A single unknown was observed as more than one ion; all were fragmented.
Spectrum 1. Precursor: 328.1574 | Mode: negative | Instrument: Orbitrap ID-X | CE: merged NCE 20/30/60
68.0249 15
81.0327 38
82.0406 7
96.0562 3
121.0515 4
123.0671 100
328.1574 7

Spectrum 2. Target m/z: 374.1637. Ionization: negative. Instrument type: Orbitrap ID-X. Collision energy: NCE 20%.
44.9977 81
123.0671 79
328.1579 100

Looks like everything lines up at 329.1647 from 328.1574 as [M-H]-; 329.1655 from 374.1637 as [M+HCOO]- neutral.
Formula	C17H20FN5O
Fragments	from the [M-H]- precursor, 123.0671 C5H7N4-, 121.0515 C5H5N4-, 82.0406 C3H4N3-, 81.0327 C3H3N3-, 68.0249 C2H2N3-
Name	N-({1-[(4-fluorophenyl)methyl]cyclopropyl}methyl)-5H,6H,7H,8H-[1,2,4]triazolo[1,5-a]pyrazine-7-carboxamide
Smiles	O=C(NCC1(Cc2ccc(F)cc2)CC1)N1CCn2ncnc2C1
